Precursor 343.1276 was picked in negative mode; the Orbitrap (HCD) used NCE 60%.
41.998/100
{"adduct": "[M-H]-", "formula": "C16H19F3N2O3", "groups": "carboxylic acid; urea; benzene ring; piperidine; trifluoromethyl", "smiles": "O=C(O)C(CNC(=O)N1CCC(C(F)(F)F)CC1)c1ccccc1"}
